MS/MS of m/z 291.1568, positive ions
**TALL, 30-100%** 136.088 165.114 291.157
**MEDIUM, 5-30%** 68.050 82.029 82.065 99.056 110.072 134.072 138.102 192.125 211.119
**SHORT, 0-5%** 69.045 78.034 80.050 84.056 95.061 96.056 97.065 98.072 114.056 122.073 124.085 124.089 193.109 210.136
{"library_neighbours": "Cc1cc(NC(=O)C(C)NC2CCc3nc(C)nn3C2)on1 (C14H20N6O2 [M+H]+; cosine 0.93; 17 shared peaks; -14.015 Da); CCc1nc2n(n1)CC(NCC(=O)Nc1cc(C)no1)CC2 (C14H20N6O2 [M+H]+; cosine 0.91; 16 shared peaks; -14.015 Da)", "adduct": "[M+H]+", "formula": "C13H18N6O2", "groups": "amide, secondary amine", "smiles": "C1CC(NCC(=O)Nc2cc(C)no2)Cn2nc(C)nc21", "instrument": "Bruker timsTOF Pro 2", "collision_energy": "stepped 20/40/60 eV", "ccs": "162.9"}
